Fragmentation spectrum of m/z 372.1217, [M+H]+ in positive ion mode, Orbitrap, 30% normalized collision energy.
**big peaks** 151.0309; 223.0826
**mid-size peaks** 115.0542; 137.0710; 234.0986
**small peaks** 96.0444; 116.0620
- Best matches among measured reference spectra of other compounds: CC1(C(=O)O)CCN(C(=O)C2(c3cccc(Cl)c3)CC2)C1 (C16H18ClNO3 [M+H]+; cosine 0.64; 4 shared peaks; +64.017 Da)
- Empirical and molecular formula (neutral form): C18H18ClN5O2
- Label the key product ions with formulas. 234.0986 C10H12N5O2+, 151.0309 C9H8Cl+, 116.0620 C9H8+, 115.0542 C9H7+, 96.0444 C5H6NO+
- Tentative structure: c1c(C)noc1Cn1nnc(C(=O)N2CCC2c2ccc(Cl)cc2)c1C
